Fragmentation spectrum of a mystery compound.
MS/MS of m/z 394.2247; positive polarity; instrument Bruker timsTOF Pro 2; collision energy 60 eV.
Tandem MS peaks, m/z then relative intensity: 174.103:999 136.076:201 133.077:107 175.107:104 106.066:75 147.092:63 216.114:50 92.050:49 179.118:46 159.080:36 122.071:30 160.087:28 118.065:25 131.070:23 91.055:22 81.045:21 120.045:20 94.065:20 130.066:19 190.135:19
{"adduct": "[M+H]+", "neutral_mass": "393.2165", "precursor_ion": "C22H28N5O2+", "fragments": "216.114 C12H14N3O+, 179.118 C10H15N2O+, 174.103 C10H12N3+, 147.092 C9H11N2+, 136.076 C8H10NO+, 133.077 C8H9N2+, 106.066 C7H8N+, 92.050 C6H6N+", "formula": "C22H27N5O2", "rdbe": "12", "groups": "amide; phenol; aniline nitrogen; benzene ring; piperazine; pyrazole; pyrimidine", "smiles": "Cc1cc2nc(C)c(CCC(=O)N3CCN(c4ccccc4O)CC3)c(C)n2n1"}
